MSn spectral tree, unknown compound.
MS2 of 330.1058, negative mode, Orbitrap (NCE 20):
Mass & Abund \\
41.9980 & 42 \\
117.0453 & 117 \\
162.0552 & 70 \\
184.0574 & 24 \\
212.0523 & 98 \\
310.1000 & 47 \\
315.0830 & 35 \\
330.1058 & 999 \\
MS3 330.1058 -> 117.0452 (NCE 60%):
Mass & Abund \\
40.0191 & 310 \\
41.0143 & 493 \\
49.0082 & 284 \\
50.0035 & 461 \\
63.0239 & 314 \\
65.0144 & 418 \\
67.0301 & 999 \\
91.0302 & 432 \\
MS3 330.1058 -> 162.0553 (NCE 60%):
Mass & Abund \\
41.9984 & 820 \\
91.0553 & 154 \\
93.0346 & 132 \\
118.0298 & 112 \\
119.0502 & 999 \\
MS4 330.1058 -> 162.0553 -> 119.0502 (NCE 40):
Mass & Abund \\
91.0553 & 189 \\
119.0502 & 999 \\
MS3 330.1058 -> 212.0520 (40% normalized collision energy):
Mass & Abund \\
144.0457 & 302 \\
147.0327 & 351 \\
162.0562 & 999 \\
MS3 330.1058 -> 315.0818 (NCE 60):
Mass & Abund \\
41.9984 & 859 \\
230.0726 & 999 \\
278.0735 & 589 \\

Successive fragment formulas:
C17H14F2N3O2- -(C10H9F2NO2)-> C7H5N2-
C17H14F2N3O2- -(C8H6F2N2)-> C9H8NO2- -(CHNO)-> C8H7O-
C17H14F2N3O2- -(CH3)-> C16H11F2N3O2-
1. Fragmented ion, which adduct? [M-H]-
2. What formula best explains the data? C17H15F2N3O2
3. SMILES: CC(NC(=O)c1ccc2cncn2c1)c1cccc(OC(F)F)c1
